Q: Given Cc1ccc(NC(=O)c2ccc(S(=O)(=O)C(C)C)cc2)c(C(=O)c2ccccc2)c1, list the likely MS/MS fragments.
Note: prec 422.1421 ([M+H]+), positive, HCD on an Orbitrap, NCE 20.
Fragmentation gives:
# Strong, >30%
211.042	105.033
# Medium, 5-30%
422.142	404.131
